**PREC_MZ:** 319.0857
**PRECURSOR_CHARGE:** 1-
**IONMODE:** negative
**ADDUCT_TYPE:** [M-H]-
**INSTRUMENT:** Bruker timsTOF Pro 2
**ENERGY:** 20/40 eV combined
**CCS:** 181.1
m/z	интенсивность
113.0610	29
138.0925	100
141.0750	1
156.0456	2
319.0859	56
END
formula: C16H17ClN2O3
fragments: 113.0610 C6H9O2-
smiles: O=C(O)C1(NCc2cc(-c3ccc(Cl)cc3)no2)CCCC1
